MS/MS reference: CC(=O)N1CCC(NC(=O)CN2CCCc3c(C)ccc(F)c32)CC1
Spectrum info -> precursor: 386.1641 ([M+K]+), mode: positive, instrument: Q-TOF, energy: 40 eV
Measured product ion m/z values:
[299.0958,100] C15H17FKN2O+,[132.0816,80],[144.0816,61],[140.0265,23],[192.0225,18],[117.0572,8] C8H7N+,
[154.0431,8],[160.0765,6],[91.0561,5],[117.0703,3] C9H9+,[106.0659,2],[115.0549,2],
[172.0773,2],[118.0674,2],[130.0657,2] C9H8N+,[143.0744,2]
Ion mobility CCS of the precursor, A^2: 185.9
